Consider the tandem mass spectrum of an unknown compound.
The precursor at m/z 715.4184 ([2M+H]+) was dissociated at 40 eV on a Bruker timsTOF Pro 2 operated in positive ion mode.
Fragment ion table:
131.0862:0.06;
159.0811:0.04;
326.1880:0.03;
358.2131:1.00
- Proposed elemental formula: C20H27N3O3
- Resolved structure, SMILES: COCCN1C(=O)NC2CN(C(=O)C3(c4ccccc4C)CC3)CCC21
